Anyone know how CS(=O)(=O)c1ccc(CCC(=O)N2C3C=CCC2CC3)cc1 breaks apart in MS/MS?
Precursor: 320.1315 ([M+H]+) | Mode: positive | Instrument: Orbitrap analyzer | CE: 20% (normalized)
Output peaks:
320.132 (999, C17H22NO3S+), 93.069 (144, C7H9+), 110.096 (139, C7H12N+), 228.069 (64, C10H14NO3S+)
